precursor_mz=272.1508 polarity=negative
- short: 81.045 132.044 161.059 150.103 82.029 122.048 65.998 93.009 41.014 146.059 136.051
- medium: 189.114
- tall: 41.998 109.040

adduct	[M-H]-
candidate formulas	C14H27NS2 (-1.5 ppm), C9H19F4N5 (+1.5 ppm), C13H23NO5 (+1.7 ppm), C14H19N5O (-3.2 ppm), C6H21ClFN9 (-4.3 ppm)
formula	C14H19N5O
fragments	109.040 C5H5N2O-; 81.045 C4H5N2-; 41.998 CNO-
smiles	n1cnc(NCc2nc(C)cc(=O)[nH]2)cc1CC(C)C
instrument	Orbitrap ID-X
collision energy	NCE 60%
